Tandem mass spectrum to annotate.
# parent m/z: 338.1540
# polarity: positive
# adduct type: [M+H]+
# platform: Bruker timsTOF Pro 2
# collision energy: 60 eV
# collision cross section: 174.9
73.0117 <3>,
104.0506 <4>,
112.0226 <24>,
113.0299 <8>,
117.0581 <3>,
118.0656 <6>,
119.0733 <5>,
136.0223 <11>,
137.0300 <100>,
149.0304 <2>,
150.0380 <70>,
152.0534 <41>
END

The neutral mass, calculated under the [M+H]+ assumption, is 338.1540 - 1.0073 = 337.1467 Da.
Within 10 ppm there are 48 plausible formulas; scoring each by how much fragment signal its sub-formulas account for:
C16H23N3O3S +2.1 ppm, 100%
C14H20FN7S -5.2 ppm, 100%
C16H23F4NS -6.0 ppm, 100%
Fragment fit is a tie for C16H23N3O3S and C14H20FN7S. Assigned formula C16H23N3O3S (+2.1 ppm, RDBE 7).
Fragment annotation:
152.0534 C8H10NS+, loss of C8H14N2O3
150.0380 C8H8NS+, loss of C8H16N2O3
137.0300 C7H7NS+, loss of C9H17N2O3
136.0223 C7H6NS+, loss of C9H18N2O3
119.0733 C8H9N+, loss of C8H15N2O3S
118.0656 C8H8N+, loss of C8H16N2O3S
113.0299 C5H7NS+, loss of C11H17N2O3
112.0226 C5H6NS+, loss of C11H18N2O3
104.0506 C7H6N+, loss of C9H18N2O3S
The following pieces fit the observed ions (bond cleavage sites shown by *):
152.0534 *C(c1ncc(C)s1)C1CC1
150.0380 *C(c1ncc(C)s1)C1CC1
137.0300 *c1cnc(C(*)C2CC2)s1
136.0223 *c1cnc(C(*)C2CC2)s1
The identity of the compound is COC(=O)N1CCCC(C(=O)NC(c2ncc(C)s2)C2CC2)C1, formula C16H23N3O3S.
